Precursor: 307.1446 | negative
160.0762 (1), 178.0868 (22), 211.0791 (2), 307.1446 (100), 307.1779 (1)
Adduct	[M-H]-
Candidate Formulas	C11H24N4O4S (+0.2 ppm), C19H20N2O2 (-2.0 ppm), C10H22FN6O2P (-2.3 ppm); 13 CHNOPSFCl formulas within 5 ppm
Formula	C19H20N2O2
Fragments	178.0868 C10H12NO2-
Smiles	CN(Cc1cccc(O)c1)C(=O)CCc1c[nH]c2ccccc12
Instrument	Orbitrap ID-X
Collision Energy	20% (normalized)
